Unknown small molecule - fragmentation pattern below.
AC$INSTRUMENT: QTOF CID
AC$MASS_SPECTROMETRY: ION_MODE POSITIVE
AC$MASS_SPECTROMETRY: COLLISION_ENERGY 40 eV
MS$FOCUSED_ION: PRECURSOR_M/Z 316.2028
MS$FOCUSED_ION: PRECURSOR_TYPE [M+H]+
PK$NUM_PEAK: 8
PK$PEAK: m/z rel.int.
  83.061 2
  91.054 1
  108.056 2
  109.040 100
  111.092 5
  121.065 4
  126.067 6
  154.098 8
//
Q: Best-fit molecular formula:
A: C18H25N3O2
Q: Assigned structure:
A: CCn1nc(C)cc1C(=O)NC(C)(C)Cc1ccccc1OC
